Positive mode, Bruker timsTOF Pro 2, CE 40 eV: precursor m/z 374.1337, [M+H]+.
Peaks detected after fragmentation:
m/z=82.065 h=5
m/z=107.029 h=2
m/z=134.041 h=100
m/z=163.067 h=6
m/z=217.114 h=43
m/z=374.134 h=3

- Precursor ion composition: C19H21FN3O2S+
- Top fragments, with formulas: 217.114 C13H14FN2+, 163.067 C9H8FN2+, 134.041 C8H5FN+, 82.065 C5H8N+
- Precursor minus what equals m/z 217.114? C6H7NO2S
- Formula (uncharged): C19H20FN3O2S
- Note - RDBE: 11
- Moieties: tertiary amine, nitrile, sulfonamide, benzene ring, piperidine, aryl fluoride
- Give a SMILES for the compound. N#Cc1ccc(CN2CCC(NS(=O)(=O)c3ccccc3)CC2)c(F)c1
- What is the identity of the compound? N-{1-[(4-cyano-2-fluorophenyl)methyl]piperidin-4-yl}benzenesulfonamide
